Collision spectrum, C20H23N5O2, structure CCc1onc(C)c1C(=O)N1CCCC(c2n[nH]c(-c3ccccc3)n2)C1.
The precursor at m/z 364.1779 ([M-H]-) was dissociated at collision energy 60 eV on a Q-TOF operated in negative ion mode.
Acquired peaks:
115.0417 4
157.0643 48
158.0719 69 C9H8N3-
170.0724 95 C10H8N3-
182.0592 6
183.0759 14
184.0877 6 C11H10N3-
196.0877 14 C12H10N3-
197.0830 12 C11H9N4-
198.1042 6 C12H12N3-
225.1153 31 C13H13N4-
227.1306 100 C13H15N4-
Ion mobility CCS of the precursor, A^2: 191.8
